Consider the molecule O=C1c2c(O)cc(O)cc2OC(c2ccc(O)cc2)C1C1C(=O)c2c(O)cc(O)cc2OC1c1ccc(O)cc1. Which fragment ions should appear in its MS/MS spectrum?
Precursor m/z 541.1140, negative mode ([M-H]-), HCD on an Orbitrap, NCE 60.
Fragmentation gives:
strong (>30%): 125.0240 [C6H5O3-] 151.0033 [C7H3O4-]
medium (5-30%): 57.0342 [C3H5O-] 65.0029 [C4HO-] 83.0136 [C4H3O2-] 93.0342 [C6H5O-] 107.0135 [C6H3O2-] 277.0488 [C17H9O4-] 283.0606 [C16H11O5-] 309.0386 [C17H9O6-]
